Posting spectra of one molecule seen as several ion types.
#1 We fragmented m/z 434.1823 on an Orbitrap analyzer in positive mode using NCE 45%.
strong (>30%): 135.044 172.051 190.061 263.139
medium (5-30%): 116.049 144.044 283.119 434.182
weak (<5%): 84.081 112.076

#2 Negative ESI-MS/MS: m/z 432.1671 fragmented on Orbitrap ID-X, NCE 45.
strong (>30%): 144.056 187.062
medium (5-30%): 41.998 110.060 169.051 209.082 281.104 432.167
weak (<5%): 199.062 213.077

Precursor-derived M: 433.1750 from 434.1823 as [M+H]+; 433.1744 from 432.1671 as [M-H]-.
{"formula": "C23H23N5O4", "fragments": "from the [M-H]- precursor, 281.104 C15H13N4O2-; 199.062 C10H7N4O-; 110.060 C6H8NO-; 41.998 CNO-", "smiles": "O=C(NCc1ccc2c(c1)OCO2)C1CCCN(C(=O)c2cc(-c3ccncc3)n[nH]2)C1", "name": "N-[(2H-1,3-BENZODIOXOL-5-YL)METHYL]-1-[5-(PYRIDIN-4-YL)-1H-PYRAZOLE-3-CARBONYL]PIPERIDINE-3-CARBOXAMIDE"}
